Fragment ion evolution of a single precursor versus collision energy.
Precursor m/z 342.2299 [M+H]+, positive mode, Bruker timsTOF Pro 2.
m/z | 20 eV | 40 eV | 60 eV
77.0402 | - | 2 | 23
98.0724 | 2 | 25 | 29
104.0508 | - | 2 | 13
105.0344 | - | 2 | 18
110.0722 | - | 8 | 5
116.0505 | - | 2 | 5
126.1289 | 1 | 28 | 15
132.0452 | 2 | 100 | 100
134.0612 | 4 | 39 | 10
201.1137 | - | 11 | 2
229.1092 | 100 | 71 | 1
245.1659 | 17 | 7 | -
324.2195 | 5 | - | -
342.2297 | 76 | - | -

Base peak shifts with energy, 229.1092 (C12H13N4O+) first, then 132.0452 (C8H6NO+) at the top of the ramp.
1. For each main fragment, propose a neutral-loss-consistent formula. 245.1659 C15H21N2O+, 229.1092 C12H13N4O+, 201.1137 C11H13N4+, 134.0612 C8H8NO+, 132.0452 C8H6NO+, 105.0344 C7H5O+, 104.0508 C7H6N+, 98.0724 C4H8N3+
2. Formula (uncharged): C19H27N5O
3. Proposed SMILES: Cc1nnc(CNc2ccccc2C(=O)N2CC(C)CC(C)C2)n1C
